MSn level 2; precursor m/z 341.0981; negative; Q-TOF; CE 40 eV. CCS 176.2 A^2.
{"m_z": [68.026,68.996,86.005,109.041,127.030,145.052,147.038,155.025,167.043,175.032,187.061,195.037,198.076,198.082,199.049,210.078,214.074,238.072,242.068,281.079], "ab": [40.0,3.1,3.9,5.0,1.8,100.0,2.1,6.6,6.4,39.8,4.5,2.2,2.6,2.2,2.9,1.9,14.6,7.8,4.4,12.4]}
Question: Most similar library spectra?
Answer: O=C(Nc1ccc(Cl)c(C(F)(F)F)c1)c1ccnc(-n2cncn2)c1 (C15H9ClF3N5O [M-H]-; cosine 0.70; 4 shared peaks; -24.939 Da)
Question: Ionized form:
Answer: [M-H]-
Question: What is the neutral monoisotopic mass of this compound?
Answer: 342.1052
Question: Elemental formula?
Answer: C13H13F3N6O2
Question: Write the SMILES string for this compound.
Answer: c1ncnn1-c1cc(C(=O)NC(C)C(=O)NCC(F)(F)F)ccn1
